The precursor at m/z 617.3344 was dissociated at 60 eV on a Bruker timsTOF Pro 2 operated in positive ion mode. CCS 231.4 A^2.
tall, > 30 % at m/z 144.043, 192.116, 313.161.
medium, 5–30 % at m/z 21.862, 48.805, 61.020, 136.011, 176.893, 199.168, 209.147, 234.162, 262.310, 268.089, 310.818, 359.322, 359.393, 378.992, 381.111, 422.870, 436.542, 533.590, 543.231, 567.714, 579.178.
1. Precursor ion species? [2M+H]+
2. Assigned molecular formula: C18H20N4O
3. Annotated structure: Cn1cc(CC2CCN(C(=O)c3ccc4cc[nH]c4c3)C2)cn1
